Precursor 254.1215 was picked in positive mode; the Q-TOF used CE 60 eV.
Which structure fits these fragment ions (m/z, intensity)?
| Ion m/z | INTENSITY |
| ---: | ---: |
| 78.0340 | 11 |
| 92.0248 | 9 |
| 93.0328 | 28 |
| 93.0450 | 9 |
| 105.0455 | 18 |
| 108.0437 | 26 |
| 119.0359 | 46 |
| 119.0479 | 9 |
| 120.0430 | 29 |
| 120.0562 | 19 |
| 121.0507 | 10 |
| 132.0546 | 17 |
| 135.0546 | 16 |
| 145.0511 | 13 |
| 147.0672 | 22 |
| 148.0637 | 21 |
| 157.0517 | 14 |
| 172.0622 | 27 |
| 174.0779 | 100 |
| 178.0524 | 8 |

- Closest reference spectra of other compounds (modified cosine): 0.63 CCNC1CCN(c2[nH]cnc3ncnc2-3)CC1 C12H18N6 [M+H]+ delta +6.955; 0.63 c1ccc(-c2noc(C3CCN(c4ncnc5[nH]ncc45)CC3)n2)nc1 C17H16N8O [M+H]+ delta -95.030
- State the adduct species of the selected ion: [M+H]+
- Which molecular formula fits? C11H13F2N5
- Which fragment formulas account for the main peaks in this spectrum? 174.0779 C8H8N5+; 172.0622 C8H6N5+; 147.0672 C7H7N4+; 120.0430 C5H4N4+; 119.0359 C5H3N4+
- Structure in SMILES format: CC(F)(F)CNc1ncnc2c1ncn2C1CC1
- Substance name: 9-cyclopropyl-N-(2,2-difluoropropyl)-9H-purin-6-amine
